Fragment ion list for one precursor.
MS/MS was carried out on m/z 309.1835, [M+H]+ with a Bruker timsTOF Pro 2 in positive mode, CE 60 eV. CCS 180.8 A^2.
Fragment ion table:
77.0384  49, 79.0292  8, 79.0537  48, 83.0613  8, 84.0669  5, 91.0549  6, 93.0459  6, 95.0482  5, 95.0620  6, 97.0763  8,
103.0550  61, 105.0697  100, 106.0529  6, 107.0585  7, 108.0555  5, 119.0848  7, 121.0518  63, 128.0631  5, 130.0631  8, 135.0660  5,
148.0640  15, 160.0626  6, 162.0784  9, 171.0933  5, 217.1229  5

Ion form [M+H]+; neutral M computed as 309.1835 - 1.0073 = 308.1762.
Candidates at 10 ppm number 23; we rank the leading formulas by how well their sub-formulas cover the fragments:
C14H21FN6O +0.4 ppm, 96%
C17H20N6 +4.1 ppm, 96%
C14H24N6S -6.8 ppm, 96%
C16H24N2O4 +8.5 ppm, 96%
C16H25ClN4 -1.8 ppm, 93%
Tie-break: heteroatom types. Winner C17H20N6 (+4.1 ppm, RDBE 11); runner-up C14H24N6S needs more element kinds.
Breaking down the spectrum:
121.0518 C5H5N4+, loss of C12H16N2
105.0697 C8H9+, loss of C9H12N6
103.0550 C8H7+, loss of C9H14N6
79.0537 C6H7+, loss of C11H14N6
77.0384 C6H5+, loss of C11H16N6; phenyl
Annotated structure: 1-(2-phenylethyl)-4-{[1,2,4]triazolo[4,3-b]pyridazin-6-yl}piperazine (C17H20N6), c1ccc(CCN2CCN(c3ccc4nncn4n3)CC2)cc1
